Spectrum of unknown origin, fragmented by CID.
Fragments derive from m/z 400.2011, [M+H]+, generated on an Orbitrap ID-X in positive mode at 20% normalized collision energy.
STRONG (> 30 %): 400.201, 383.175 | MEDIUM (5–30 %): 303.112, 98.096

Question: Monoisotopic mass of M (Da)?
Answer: 399.1938
Question: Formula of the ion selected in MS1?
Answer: C20H27ClN7+
Question: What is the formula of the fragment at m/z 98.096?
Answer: C6H12N+
Question: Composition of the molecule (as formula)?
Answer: C20H26ClN7
Question: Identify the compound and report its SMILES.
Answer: CC(C)n1cnc2c(Nc3cccc(Cl)c3)nc(NC3CCCCC3N)nc21
